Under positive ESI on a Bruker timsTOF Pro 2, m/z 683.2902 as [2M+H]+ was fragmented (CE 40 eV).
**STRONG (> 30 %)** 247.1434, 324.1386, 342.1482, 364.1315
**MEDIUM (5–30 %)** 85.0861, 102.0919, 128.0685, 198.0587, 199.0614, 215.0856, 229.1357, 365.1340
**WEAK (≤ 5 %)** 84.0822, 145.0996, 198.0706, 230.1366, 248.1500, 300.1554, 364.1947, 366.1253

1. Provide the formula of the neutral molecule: C15H23N3O4S
2. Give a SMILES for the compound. CNS(=O)(=O)Cc1ccc(CNC(=O)N2CCC(O)CC2)cc1
